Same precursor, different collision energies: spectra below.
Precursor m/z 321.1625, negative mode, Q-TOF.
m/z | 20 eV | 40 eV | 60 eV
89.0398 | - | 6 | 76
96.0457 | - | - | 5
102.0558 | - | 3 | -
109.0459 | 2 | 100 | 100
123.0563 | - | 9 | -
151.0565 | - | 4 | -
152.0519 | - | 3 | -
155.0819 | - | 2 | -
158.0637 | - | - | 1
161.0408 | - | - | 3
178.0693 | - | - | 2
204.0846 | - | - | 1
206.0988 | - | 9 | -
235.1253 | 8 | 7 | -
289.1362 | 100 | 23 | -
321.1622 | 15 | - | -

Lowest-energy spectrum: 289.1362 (C16H18FN2O2-) on top. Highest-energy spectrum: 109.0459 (C7H6F-) on top.
Q: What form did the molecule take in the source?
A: [M-H]-
Q: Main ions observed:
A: 289.1362 C16H18FN2O2-, 109.0459 C7H6F-, 89.0398 C7H5-
Q: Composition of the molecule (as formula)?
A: C17H23FN2O3
Q: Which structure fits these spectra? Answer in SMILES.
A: COCCC(=O)N1CCC(NC(=O)c2ccc(F)cc2C)CC1
Q: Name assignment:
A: 4-fluoro-N-[1-(3-methoxypropanoyl)piperidin-4-yl]-2-methylbenzamide
